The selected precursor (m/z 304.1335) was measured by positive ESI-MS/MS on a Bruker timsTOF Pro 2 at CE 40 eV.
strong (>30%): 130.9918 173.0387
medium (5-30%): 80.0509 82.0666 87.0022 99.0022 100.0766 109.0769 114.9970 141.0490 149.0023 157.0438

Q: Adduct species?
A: [M+H]+
Q: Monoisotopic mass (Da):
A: 303.1253
Q: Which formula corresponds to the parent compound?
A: C12H21N3O4S
Q: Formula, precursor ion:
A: C12H22N3O4S+
Q: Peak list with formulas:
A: 173.0387 C6H9N2O2S+; 157.0438 C6H9N2OS+; 130.9918 C3H3N2O2S+; 82.0666 C5H8N+; 80.0509 C5H6N+
Q: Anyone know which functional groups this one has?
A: alcohol; methoxy; sulfonamide; pyrrolidine; imidazole
Q: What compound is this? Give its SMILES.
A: COC1CC(CO)N(S(=O)(=O)c2cn(C(C)C)cn2)C1
